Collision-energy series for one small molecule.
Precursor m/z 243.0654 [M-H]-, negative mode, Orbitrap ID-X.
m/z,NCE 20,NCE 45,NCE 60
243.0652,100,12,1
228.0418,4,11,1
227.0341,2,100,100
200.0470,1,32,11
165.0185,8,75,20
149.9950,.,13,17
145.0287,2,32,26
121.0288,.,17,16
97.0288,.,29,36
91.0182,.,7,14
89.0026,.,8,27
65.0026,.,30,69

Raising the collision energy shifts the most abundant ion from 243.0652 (C14H11O4-) to 227.0341 (C13H7O4-).
Assign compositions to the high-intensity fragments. 228.0418 C13H8O4-; 227.0341 C13H7O4-; 200.0470 C12H8O3-; 165.0185 C8H5O4-; 149.9950 C7H2O4-; 121.0288 C7H5O2-; 97.0288 C5H5O2-; 91.0182 C6H3O-. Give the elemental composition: C14H12O4. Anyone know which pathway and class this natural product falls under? Polyketides > Phloroglucinols > Acyl phloroglucinols. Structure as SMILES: COc1cc(O)c(C(=O)c2ccccc2)c(O)c1. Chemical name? Cotoin.
